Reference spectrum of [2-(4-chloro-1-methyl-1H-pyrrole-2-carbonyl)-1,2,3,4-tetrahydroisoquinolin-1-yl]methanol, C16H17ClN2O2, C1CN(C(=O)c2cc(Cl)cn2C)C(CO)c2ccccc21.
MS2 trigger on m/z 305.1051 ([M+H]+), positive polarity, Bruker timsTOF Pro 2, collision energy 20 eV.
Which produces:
Major [30-100%]: 142.006 [C6H5ClNO+]; 146.097 [C10H12N+] | Moderate [5-30%]: 116.027 [C5H7ClN+]; 190.087 [C11H12NO2+]; 287.094 [C16H16ClN2O+]; 305.105 [C16H18ClN2O2+] | Minor [0-5%]: 129.071 [C10H9+]
Collision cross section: 169.7
